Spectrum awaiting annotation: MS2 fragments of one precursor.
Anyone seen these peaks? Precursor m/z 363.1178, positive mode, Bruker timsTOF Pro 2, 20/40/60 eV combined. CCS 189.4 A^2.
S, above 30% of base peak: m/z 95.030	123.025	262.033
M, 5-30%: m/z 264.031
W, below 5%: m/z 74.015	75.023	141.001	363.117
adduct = [M+H]+
neutral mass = 362.1100
precursor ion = C18H20FN2O3S+
fragments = 262.033 C13H9FNO2S+, 123.025 C7H4FO+, 95.030 C6H4F+
formula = C18H19FN2O3S
rdbe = 10
groups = amide; benzene ring; thiophene; aryl fluoride
smiles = Cc1cc(NC(=O)c2cccc(F)c2)sc1C(=O)NCC1CCOC1
